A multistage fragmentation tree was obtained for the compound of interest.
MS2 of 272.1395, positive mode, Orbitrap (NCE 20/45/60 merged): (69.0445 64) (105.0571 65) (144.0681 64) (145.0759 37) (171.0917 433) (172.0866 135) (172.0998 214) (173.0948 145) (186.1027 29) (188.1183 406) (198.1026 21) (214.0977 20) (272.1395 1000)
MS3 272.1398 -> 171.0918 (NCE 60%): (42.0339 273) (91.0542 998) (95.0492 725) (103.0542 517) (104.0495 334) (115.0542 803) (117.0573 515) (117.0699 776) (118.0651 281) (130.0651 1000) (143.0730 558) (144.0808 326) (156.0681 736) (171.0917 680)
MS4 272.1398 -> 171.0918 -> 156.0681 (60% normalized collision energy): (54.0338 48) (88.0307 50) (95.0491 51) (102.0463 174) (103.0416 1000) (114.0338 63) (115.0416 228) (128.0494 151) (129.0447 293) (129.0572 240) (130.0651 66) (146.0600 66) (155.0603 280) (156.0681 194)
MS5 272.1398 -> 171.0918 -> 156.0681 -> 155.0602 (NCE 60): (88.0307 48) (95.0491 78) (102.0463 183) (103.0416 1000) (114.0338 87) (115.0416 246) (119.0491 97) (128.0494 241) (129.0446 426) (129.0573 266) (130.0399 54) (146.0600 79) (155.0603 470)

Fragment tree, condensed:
C15H18N3O2+ -(C4H7NO2)-> C11H11N2+ -(CH3)-> C10H8N2+ -(H)-> C10H7N2+
1. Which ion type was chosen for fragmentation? [M+H]+
2. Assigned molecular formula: C15H17N3O2
3. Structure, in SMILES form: CC(NC(=O)C1(O)CC1)c1ccc(-n2ccnc2)cc1
